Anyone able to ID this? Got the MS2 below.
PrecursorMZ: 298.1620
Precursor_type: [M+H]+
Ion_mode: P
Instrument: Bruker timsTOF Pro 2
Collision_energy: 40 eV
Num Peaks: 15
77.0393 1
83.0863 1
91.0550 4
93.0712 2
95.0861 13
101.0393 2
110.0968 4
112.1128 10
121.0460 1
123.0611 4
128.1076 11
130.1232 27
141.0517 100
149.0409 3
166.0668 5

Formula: C16H21F2NO2. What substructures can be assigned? amide, alcohol, benzene ring, piperidine. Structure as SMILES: CC1CC(CO)CCN1C(=O)Cc1cccc(C(F)F)c1.
